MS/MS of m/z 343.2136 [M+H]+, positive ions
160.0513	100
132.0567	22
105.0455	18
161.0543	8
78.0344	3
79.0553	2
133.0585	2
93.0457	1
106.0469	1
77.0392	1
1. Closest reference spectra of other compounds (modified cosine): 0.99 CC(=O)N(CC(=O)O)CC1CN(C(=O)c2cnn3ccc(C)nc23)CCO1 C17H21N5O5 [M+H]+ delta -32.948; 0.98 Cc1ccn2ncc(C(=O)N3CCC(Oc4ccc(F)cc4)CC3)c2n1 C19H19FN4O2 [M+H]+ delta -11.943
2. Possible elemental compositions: C13H32Cl2N6 (-0.7 ppm), C19H26N4O2 (+2.2 ppm), C17H31N2O3P (-2.6 ppm), C14H24F2N8 (-8.4 ppm), C24H26N2 (-9.6 ppm); 33 CHNOPSFCl formulas within 10 ppm
3. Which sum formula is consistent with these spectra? C19H26N4O2
4. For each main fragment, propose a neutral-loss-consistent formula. 160.0513 C8H6N3O+, 132.0567 C7H6N3+
5. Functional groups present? amide, pyrazole, pyrimidine
6. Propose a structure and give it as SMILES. CCOC1CC(N(C)C(=O)c2cnn3ccc(C)nc23)C12CCCC2
7. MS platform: Bruker timsTOF Pro 2
8. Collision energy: 60 eV
9. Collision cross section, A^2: 184.1
